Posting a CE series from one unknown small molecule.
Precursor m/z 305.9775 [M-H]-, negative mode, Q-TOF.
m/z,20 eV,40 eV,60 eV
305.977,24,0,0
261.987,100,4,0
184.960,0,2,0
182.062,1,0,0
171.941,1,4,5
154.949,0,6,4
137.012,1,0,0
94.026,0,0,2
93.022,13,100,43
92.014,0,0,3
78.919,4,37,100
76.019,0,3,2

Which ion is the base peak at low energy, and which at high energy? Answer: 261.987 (C12H9BrNO-) and 78.919 (Br-), respectively.
Assign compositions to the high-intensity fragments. 261.987 C12H9BrNO-; 93.022 C5H3NO-; 78.919 Br-
From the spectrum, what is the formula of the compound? C13H10BrNO3
Any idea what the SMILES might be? c1cc(Br)ccc1COc1ccc(C(=O)O)cn1
